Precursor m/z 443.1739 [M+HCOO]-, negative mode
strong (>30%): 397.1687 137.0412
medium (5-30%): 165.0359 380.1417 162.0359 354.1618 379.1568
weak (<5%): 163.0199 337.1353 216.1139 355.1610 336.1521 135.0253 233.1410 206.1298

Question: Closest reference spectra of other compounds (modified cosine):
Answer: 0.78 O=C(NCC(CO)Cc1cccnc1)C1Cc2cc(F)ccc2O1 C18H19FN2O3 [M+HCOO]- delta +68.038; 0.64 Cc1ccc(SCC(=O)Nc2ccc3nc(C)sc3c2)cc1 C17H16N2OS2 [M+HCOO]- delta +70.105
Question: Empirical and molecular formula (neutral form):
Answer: C21H23FN4O3
Question: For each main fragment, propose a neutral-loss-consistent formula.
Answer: 397.1687 C21H22FN4O3-; 380.1417 C21H19FN3O3-; 165.0359 C9H6FO2-; 162.0359 C9H5FNO-; 137.0412 C8H6FO-
Question: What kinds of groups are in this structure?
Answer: amide, benzene ring, pyridine, piperidine, aryl fluoride
Question: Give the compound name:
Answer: 1-(3-{[(5-fluoro-2,3-dihydro-1-benzofuran-2-yl)formamido]methyl}pyridin-2-yl)piperidine-4-carboxamide
Question: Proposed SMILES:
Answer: NC(=O)C1CCN(c2ncccc2CNC(=O)C2Cc3cc(F)ccc3O2)CC1
Question: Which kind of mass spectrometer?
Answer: Bruker timsTOF Pro 2
Question: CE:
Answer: 40 eV
Question: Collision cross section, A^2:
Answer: 204.9
